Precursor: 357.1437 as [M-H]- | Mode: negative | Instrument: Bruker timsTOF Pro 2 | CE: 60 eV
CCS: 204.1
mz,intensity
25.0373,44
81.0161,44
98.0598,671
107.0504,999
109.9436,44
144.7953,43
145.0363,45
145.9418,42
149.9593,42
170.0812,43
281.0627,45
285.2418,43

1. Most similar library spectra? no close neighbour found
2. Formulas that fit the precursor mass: C13H27ClN2O7 (+0.8 ppm), C13H31N2O3PS2 (-1.1 ppm), C17H21F3N2O3 (+1.5 ppm), C25H20F2 (-6.5 ppm), C16H29Cl2FO3 (+8.9 ppm); 75 CHNOPSFCl formulas within 10 ppm
3. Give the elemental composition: C17H21F3N2O3
4. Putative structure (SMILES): Cc1cccc2c1OCCC2NC(=O)N1CCOC(C(F)(F)F)C1C
